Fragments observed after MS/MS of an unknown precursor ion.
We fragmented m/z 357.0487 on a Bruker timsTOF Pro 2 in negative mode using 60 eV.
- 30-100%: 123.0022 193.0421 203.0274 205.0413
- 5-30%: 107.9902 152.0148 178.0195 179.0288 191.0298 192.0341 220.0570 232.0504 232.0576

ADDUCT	[M-H]-
PRECURSOR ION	C16H13N4O2S2-
FRAGMENTS	191.0298 C9H7N2OS-, 179.0288 C8H7N2OS-, 178.0195 C8H6N2OS-, 123.0022 C5H3N2S-
FORMULA	C16H14N4O2S2
RDBE	12
SMILES	Cc1sc2[nH]c(CCc3nc(-c4ccsc4)no3)nc(=O)c2c1C
